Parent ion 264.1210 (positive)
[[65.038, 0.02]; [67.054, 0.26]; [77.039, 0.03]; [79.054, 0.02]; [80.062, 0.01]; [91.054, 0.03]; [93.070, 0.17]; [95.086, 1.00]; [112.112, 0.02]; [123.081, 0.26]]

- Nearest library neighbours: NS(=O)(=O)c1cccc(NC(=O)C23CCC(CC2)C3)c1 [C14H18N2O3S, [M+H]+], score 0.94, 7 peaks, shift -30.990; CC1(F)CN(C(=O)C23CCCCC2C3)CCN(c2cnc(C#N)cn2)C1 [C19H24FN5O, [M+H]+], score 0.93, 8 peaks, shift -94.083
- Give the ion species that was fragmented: [M+H-CH3OH]+
- Neutral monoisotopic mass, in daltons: 295.1395
- Which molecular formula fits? C13H20F3NO3
- Can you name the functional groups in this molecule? ester; amide; methoxy; trifluoromethyl
- Identify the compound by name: methyl 2-(4,4,4-trifluorobutanamido)cycloheptane-1-carboxylate
- Tentative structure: COC(=O)C1CCCCCC1NC(=O)CCC(F)(F)F
- Instrument: Bruker timsTOF Pro 2
- CE: 40 eV
- Collision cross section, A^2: 151.8
